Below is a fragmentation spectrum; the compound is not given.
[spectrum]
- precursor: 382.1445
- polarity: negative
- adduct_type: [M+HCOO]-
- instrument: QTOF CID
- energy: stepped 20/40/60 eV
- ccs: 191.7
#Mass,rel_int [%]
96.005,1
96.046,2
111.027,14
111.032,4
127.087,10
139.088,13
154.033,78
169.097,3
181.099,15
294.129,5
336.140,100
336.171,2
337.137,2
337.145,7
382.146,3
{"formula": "C16H23N3O3S", "smiles": "CC(=O)N1CCN(C(=O)CCNC(=O)CCc2ccsc2)CC1"}
